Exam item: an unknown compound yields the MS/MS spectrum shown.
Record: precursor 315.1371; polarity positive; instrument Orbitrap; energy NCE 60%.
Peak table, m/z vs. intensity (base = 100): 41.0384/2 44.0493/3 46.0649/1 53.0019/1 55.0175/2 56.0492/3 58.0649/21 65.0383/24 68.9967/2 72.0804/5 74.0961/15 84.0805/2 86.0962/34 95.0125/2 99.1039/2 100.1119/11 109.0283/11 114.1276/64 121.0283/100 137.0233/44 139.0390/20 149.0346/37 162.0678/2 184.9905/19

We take [M+H]+, so the intact neutral weighs 315.1371 - 1.0073 = 314.1298 Da.
23 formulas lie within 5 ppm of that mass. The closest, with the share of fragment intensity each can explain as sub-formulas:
C12H24F2N2OS2 0.0 ppm, 58%
C14H22N2O4S -0.7 ppm, 100%
C12H16F2N6O2 -1.5 ppm, 81%
C9H23ClN6O2S +2.1 ppm, 54%
C13H20FN4O2P -3.1 ppm, 85%
Note: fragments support C14H22N2O4S best. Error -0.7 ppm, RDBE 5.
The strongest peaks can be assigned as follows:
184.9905 C7H5O4S+, loss of C7H18N2
121.0283 C7H5O2+, loss of C7H18N2O2S
114.1276 C7H16N+, loss of C7H7NO4S
109.0283 C6H5O2+, loss of C8H18N2O2S
100.1119 C6H14N+, loss of C8H9NO4S
86.0962 C5H12N+, loss of C9H11NO4S
74.0961 C4H12N+, loss of C10H11NO4S
65.0383 C5H5+, loss of C9H18N2O4S
58.0649 C3H8N+, loss of C11H15NO4S
On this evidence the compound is N-[2-(diethylamino)propyl]-1,3-benzodioxole-5-sulfonamide (C14H22N2O4S), SMILES CCN(CC)C(C)CNS(=O)(=O)c1ccc2c(c1)OCO2.
